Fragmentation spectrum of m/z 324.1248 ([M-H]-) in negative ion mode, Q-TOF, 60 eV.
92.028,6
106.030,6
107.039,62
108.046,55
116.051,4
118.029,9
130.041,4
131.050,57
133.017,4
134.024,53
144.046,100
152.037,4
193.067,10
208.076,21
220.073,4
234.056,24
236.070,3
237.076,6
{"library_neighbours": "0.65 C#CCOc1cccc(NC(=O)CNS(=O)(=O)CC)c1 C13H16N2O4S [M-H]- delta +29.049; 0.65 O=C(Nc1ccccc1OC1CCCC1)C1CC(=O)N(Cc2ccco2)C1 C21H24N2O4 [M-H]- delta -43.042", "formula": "C19H19NO4", "smiles": "CC(C)Oc1ccc(C(=O)O)cc1NC(=O)C1Cc2ccccc21", "name": "3-{bicyclo[4.2.0]octa-1,3,5-triene-7-amido}-4-(propan-2-yloxy)benzoic acid"}
